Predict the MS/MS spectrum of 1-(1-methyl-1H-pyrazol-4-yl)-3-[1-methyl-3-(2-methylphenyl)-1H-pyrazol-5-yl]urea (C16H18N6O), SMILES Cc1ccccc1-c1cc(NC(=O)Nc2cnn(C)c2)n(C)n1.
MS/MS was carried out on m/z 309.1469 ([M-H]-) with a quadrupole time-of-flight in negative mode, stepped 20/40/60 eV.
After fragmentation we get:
data = [(171.0803, 40), (184.0885, 11), (186.1038, 100)]
CCS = 183.9
